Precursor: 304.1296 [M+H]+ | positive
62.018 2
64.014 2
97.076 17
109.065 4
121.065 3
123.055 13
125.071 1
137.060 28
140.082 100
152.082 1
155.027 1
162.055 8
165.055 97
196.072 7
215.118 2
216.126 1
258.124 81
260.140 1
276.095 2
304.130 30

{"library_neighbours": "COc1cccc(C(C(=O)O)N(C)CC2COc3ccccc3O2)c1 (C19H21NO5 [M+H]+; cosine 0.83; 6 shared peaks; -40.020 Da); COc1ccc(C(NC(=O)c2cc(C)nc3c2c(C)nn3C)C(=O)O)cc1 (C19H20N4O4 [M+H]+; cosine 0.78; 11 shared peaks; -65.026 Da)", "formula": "C15H17N3O4", "fragments": "258.124 C14H16N3O2+; 165.055 C9H9O3+; 140.082 C6H10N3O+", "smiles": "COc1ccc(C(NC(=O)c2cc(C)nn2C)C(=O)O)cc1", "instrument": "Orbitrap ID-X", "collision_energy": "NCE 30"}
